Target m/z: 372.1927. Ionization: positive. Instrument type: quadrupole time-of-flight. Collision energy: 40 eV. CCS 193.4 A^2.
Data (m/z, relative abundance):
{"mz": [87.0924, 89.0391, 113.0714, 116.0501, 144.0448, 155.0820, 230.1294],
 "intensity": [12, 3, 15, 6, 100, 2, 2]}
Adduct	[M+H]+
Neutral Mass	371.1845
Precursor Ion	C20H26N3O4+
Fragments	144.0448 C9H6NO+; 116.0501 C8H6N+; 113.0714 C5H9N2O+; 89.0391 C7H5+; 87.0924 C4H11N2+
Formula	C20H25N3O4
Rdbe	10
Groups	carboxylic acid, amide, benzene ring, indole, piperazine
Name	2-[4-(1H-indole-2-carbonyl)piperazine-1-carbonyl]-3,3-dimethylbutanoic acid
Smiles	CC(C)(C)C(C(=O)O)C(=O)N1CCN(C(=O)c2cc3ccccc3[nH]2)CC1
